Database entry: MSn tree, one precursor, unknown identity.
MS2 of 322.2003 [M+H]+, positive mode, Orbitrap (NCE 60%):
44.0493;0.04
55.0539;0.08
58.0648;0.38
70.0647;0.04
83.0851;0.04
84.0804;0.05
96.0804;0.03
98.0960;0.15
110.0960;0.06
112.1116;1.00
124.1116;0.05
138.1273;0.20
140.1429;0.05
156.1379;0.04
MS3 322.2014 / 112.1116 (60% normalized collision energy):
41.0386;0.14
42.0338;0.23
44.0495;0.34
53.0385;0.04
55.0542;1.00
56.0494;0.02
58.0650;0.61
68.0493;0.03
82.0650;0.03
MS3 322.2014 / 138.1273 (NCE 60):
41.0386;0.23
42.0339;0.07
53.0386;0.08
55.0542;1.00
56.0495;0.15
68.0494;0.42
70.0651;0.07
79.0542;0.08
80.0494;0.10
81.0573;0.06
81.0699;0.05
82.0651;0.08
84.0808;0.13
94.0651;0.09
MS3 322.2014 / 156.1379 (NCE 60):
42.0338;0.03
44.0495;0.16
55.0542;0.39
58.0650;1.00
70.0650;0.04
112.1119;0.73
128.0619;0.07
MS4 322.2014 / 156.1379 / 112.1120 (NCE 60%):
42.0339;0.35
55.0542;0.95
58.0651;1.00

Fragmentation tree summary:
C18H28NO4+, minus C11H14O4 gives C7H14N+
C18H28NO4+, minus C9H12O4 gives C9H16N+
C18H28NO4+, minus C9H10O3 gives C9H18NO+, minus C2H4O gives C7H14N+
1. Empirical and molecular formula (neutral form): C18H27NO4
2. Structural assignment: c1c(C(C)=O)ccc(OCC(O)CN2CCCCCC2)c1OC
